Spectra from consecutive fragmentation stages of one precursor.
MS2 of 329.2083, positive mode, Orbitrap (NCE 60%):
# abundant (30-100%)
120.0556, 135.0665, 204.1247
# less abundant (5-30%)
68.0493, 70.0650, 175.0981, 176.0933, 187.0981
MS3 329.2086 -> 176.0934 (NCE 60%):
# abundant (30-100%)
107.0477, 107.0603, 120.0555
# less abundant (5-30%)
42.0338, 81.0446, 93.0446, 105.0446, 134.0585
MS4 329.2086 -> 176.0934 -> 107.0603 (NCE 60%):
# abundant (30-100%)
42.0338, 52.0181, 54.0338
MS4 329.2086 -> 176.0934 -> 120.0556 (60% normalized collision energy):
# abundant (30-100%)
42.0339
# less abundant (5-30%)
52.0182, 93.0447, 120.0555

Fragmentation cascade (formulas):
C17H25N6O+ -(C9H15NO)-> C8H10N5+ -(C2H3N3)-> C6H7N2+
C17H25N6O+ -(C9H15NO)-> C8H10N5+ -(C2H4N2)-> C6H6N3+
ADDUCT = [M+H]+
FORMULA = C17H24N6O
SMILES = CC1CCCC1NC(=O)N1CCC(Nc2ccc3nccn3n2)C1
